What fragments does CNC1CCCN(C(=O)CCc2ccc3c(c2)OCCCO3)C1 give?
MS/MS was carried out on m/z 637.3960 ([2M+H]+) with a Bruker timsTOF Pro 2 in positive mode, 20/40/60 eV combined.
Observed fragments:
319.202 100
288.160 9
205.088 3
84.082 16
